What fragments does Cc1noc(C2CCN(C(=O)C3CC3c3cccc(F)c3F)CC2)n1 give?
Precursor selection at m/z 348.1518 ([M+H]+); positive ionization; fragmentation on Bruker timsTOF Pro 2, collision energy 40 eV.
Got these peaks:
strong (>30%): 133.0455 153.0518 163.0362 168.1140 181.0465
medium (5-30%): 84.0810 112.0764 127.0362 151.0361 161.0405 191.0422
weak (<5%): 131.0503 180.0392
